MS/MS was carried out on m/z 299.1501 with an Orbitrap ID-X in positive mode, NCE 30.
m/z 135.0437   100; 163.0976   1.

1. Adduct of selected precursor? [M+H]+
2. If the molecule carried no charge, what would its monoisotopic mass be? 298.1430
3. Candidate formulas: C12H23FO7 (+0.1 ppm), C16H18N4O2 (-0.5 ppm), C10H24Cl2N6 (-3.8 ppm), C13H19FN4O3 (-4.3 ppm); 16 CHNOPSFCl formulas within 5 ppm
4. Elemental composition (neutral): C16H18N4O2
5. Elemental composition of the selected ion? C16H19N4O2+
6. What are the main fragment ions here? 135.0437 C8H7O2+
7. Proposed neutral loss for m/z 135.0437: C8H12N4
8. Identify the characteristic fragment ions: 135.0437 = methylenedioxybenzyl or methoxybenzoyl
9. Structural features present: tertiary amine, benzene ring, piperazine, pyrimidine
10. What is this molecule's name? piribedil
11. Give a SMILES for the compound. c1cnc(N2CCN(Cc3ccc4c(c3)OCO4)CC2)nc1
